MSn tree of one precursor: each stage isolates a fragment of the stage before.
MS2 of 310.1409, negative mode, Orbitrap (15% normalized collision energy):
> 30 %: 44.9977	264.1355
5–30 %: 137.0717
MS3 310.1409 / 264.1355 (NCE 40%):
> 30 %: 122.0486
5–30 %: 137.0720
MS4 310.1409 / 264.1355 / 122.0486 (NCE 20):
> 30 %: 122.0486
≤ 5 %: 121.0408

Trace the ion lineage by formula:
C14H20N3O5-, minus CH2O2 gives C13H18N3O3-, minus C7H12NO2 gives C6H6N2O-
The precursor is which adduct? [M+HCOO]-
Molecular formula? C13H19N3O3
Best-matching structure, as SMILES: COc1ccc(NC(=O)NCC2CCCO2)c(C)n1
